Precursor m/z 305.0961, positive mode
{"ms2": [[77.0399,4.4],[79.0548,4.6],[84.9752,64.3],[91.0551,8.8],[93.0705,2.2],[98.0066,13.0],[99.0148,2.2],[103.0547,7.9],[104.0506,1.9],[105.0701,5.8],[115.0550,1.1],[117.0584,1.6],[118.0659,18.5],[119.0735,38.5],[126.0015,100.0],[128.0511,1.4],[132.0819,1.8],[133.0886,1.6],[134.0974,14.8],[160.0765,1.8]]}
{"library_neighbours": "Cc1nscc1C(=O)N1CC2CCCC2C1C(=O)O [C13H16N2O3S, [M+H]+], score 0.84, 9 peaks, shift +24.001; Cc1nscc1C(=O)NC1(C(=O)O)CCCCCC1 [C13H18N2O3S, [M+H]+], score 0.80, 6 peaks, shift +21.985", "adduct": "[M+H]+", "neutral_mass": "304.0882", "formula": "C15H16N2O3S", "diagnostic_ions": "91.0551 = benzyl/tropylium; 77.0399 = phenyl", "name": "2-[N-methyl-1-(3-methyl-1,2-thiazol-4-yl)formamido]-3-phenylpropanoic acid", "smiles": "Cc1nscc1C(=O)N(C)C(Cc1ccccc1)C(=O)O", "instrument": "Bruker timsTOF Pro 2", "collision_energy": "60 eV", "ccs": "165.2"}
